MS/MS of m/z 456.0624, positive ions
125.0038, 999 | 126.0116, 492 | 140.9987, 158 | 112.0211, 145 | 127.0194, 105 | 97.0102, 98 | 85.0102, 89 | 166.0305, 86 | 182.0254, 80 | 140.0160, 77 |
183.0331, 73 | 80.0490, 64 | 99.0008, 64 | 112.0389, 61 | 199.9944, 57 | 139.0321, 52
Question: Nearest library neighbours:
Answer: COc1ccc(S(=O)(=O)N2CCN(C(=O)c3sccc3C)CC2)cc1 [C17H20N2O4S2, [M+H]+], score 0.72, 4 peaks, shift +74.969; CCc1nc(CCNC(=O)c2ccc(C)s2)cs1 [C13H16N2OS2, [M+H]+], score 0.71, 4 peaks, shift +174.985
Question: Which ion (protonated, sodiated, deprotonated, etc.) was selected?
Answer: [M+H]+
Question: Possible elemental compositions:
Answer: C17H18N3O8PS (-0.2 ppm), C13H14F4N7O3PS (-0.3 ppm), C12H18F4N3O7PS (+2.6 ppm), C16H17N5O7S2 (-4.0 ppm); 176 CHNOPSFCl formulas within 5 ppm
Question: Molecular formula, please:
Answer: C16H17N5O7S2
Question: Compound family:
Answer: Beta lactams
Question: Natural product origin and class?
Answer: Amino acids and Peptides / β-lactams
Question: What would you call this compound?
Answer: cefotaxime
Question: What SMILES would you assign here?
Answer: CON=C(C(=O)NC1C(=O)N2C(C(=O)O)=C(COC(C)=O)CSC12)c1csc(N)n1
Question: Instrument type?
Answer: Orbitrap ID-X
Question: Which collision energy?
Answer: NCE 60
